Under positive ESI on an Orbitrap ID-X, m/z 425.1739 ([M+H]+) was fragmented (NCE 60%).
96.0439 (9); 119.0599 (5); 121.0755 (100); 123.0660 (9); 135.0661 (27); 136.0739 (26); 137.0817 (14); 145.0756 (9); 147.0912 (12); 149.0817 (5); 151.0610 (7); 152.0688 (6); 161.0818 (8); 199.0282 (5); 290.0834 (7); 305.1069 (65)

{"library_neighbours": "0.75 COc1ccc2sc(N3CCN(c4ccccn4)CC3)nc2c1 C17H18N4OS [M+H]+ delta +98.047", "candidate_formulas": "C21H24N6O2S (-3.6 ppm), C20H31ClF2O3S (+3.7 ppm), C23H27F3O2S (-4.2 ppm), C16H30ClFN6S2 (+4.8 ppm); 95 CHNOPSFCl formulas within 5 ppm", "formula": "C21H24N6O2S", "fragments": "305.1069 C14H17N4O2S+, 137.0817 C6H9N4+, 136.0739 C6H8N4+, 135.0661 C6H7N4+, 121.0755 C7H9N2+", "rdbe": "13", "name": "5-(4-ETHYLBENZENESULFONYL)-2-[4-(PYRIDIN-2-YL)PIPERAZIN-1-YL]PYRIMIDIN-4-AMINE", "smiles": "CCc1ccc(S(=O)(=O)c2cnc(N3CCN(c4ccccn4)CC3)nc2N)cc1"}
